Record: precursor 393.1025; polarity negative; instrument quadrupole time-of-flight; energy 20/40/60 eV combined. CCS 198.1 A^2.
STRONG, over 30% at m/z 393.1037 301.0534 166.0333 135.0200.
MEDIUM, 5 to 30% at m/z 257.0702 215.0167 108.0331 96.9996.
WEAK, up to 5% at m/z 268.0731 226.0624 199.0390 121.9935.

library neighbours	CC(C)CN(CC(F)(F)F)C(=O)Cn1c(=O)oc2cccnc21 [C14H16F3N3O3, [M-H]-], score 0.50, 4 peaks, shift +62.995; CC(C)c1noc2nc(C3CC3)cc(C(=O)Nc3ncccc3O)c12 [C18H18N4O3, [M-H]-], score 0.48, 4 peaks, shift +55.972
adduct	[M-H]-
candidate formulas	C20H18N4O3S (-0.5 ppm), C13H23F4N2O3PS (-1.4 ppm), C16H18N4O8 (-6.8 ppm), C14H18ClF3N6O2 (-8.7 ppm); 186 CHNOPSFCl formulas within 10 ppm
formula	C20H18N4O3S
smiles	O=C(Nc1ncccc1OCc1ccncc1)c1ccc(NC(=O)C2CC2)s1
